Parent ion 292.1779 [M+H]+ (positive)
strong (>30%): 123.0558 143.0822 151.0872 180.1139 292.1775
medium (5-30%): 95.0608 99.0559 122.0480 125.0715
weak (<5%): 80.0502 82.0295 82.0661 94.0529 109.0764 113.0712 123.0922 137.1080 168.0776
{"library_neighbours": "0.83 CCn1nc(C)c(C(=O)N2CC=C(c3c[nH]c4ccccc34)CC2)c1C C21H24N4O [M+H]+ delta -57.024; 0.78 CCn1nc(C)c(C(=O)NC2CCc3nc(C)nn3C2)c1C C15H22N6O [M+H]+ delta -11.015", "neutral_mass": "291.1695", "formula": "C14H21N5O2", "fragments": "180.1139 C9H14N3O+; 151.0872 C8H11N2O+; 125.0715 C6H9N2O+; 123.0558 C6H7N2O+; 109.0764 C6H9N2+; 99.0559 C4H7N2O+; 95.0608 C5H7N2+", "smiles": "CCn1nc(C)c(C(=O)N2CC(N3CCNC3=O)C2)c1C", "instrument": "Bruker timsTOF Pro 2", "collision_energy": "20/40/60 eV combined"}
